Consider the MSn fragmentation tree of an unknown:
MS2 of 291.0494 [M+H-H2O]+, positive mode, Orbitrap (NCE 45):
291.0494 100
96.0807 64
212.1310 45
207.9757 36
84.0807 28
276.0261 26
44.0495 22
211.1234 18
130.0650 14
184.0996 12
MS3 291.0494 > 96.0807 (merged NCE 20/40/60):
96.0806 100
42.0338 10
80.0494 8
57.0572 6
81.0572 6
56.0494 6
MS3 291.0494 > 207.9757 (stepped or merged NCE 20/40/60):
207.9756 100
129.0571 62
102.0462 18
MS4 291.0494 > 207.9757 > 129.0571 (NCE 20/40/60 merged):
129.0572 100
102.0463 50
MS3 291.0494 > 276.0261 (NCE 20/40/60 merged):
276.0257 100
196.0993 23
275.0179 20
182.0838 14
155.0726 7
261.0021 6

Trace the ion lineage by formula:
C14H16BrN2+ -(C8H6BrN)-> C6H10N+
C14H16BrN2+ -(C5H9N)-> C9H7BrN+ -(Br)-> C9H7N+
C14H16BrN2+ -(CH3)-> C13H13BrN2+
{"formula": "C14H17BrN2O", "smiles": "CN1CCCC1C(O)c1c[nH]c2ccc(Br)cc12"}
